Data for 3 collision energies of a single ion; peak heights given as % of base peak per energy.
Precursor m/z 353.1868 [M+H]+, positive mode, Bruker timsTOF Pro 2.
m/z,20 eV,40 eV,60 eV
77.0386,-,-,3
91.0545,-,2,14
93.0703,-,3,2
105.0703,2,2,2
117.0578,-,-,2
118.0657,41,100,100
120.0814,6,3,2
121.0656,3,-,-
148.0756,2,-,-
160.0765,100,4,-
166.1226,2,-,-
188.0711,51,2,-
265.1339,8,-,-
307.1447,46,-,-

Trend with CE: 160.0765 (C10H10NO+) dominant early, 118.0657 (C8H8N+) dominant late.
FRAGMENTS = 307.1447 C19H19N2O2+; 188.0711 C11H10NO2+; 160.0765 C10H10NO+; 118.0657 C8H8N+; 91.0545 C7H7+
FORMULA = C21H24N2O3
SMILES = CCOCc1ccccc1CNC(=O)C1Cc2ccccc2N1C(C)=O
